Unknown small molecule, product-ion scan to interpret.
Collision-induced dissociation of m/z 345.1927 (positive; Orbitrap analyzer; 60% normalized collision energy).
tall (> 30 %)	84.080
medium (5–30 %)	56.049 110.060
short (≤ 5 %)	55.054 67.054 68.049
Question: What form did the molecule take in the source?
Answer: [M+H]+
Question: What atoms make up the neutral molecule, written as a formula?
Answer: C18H24N4O3
Question: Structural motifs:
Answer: amide, piperidine
Question: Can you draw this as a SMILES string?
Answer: c1cc(C)nnc1OC1CCCN(C(=O)CCc2c(C)noc2C)C1
